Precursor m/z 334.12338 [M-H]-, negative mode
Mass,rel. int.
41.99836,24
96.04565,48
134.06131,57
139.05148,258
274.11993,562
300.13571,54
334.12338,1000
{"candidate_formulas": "C16H21N3O3S (+0.9 ppm), C24H17NO (-1.1 ppm), C12H24ClF2NO5 (-1.3 ppm), C11H22ClN7OS (+3.4 ppm); 31 CHNOPSFCl formulas within 5 ppm", "formula": "C16H21N3O3S", "neutral_losses": "H2S (hydrogen sulfide) to 300.13571", "groups": "amide; tertiary amine; thioether; furan", "smiles": "c1(C(CNC(=O)c2c(C)noc2C)N2CCSCC2)ccoc1", "instrument": "Orbitrap ID-X", "collision_energy": "20% (normalized)"}
